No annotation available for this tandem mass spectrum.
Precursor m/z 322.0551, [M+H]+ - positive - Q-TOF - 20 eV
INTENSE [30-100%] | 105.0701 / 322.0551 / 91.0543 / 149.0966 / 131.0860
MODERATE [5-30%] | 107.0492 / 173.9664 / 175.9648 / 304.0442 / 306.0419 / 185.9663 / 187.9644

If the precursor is [M+H]+, then M = 322.0551 - 1.0073 = 321.0478 Da.
Elemental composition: C14H16BrN3O, +0.5 ppm, RDBE 8.
Subformula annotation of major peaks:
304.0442 C14H15BrN3+, loss of water (H2O)
185.9663 C5H5BrN3+, loss of C9H12O
173.9664 C4H5BrN3+, loss of C10H12O
149.0966 C10H13O+, loss of C4H4BrN3
131.0860 C10H11+, loss of C4H6BrN3O
105.0701 C8H9+, loss of C6H8BrN3O
91.0543 C7H7+, loss of C7H10BrN3O; benzyl/tropylium
Substructure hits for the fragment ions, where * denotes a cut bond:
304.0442 *CC(Nc1ncc(Br)cn1)C(C)c1ccccc1
185.9663 *C(*)Nc1ncc(Br)cn1
173.9664 *Nc1ncc(Br)cn1
149.0966 *C(CO)C(C)c1ccccc1
The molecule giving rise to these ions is CC(c1ccccc1)C(CO)Nc1ncc(Br)cn1 (C14H16BrN3O).
A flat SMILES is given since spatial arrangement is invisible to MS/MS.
